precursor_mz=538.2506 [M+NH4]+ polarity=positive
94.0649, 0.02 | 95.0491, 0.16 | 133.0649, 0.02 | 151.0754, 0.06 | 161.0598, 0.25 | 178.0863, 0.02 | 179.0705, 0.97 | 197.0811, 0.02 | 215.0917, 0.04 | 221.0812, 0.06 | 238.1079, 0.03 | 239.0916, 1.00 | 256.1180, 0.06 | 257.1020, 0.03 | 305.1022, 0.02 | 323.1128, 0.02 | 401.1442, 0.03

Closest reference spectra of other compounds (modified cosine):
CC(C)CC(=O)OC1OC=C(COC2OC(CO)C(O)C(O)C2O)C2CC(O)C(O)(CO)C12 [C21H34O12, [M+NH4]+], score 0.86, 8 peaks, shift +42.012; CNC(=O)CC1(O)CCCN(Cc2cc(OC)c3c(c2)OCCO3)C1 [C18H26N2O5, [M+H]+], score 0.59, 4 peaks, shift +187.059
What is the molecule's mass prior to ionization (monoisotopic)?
520.2156
Which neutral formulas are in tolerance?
C23H27F3N8O3 (+1.8 ppm), C23H36O13 (+2.3 ppm), C20H39F2N2O7PS (-3.1 ppm); 179 CHNOPSFCl formulas within 5 ppm
Formula:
C23H36O13
Peak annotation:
239.0916 C12H15O5+; 221.0812 C12H13O4+; 215.0917 C10H15O5+; 179.0705 C10H11O3+; 161.0598 C10H9O2+; 151.0754 C9H11O2+; 95.0491 C6H7O+
Determine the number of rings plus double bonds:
6
Structural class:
Terpene glycosides
Biosynthetic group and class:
Terpenoids; Monoterpenoids
Which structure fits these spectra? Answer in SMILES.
CC(=O)OCC1(O)C(O)CC2C(COC3OC(CO)C(O)C(O)C3O)=COC(OC(=O)CC(C)C)C21
Instrument:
Orbitrap ID-X
Energy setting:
20% (normalized)
